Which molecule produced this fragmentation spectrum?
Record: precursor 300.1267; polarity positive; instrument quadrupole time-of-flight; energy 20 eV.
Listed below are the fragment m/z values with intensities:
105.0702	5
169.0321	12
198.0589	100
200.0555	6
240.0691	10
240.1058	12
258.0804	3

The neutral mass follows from [M+H]+ as 300.1267 - 1.0073 = 299.1194 Da.
formula_candidates=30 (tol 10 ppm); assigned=C14H21NO4S; error=+1.0 ppm; rdbe=5
Reading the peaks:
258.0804 C11H16NO4S+, loss of propene (C3H6)
240.1058 C12H18NO2S+, loss of acetic acid (C2H4O2)
240.0691 C11H14NO3S+, loss of C3H8O
198.0589 C9H12NO2S+, loss of C5H10O2
169.0321 C8H9O2S+, loss of C6H13NO2
105.0702 C8H9+, loss of C6H13NO4S
These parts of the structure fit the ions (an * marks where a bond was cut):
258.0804 *N(CCC(=O)O)S(=O)(=O)c1ccccc1CC
240.1058 *CN(C(C)C)S(=O)(=O)c1ccccc1CC
240.0691 *C(=O)CCN(*)S(=O)(=O)c1ccccc1CC
169.0321 *S(=O)(=O)c1ccccc1CC
The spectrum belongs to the C14H21NO4S compound CCc1ccccc1S(=O)(=O)N(CCC(=O)O)C(C)C.
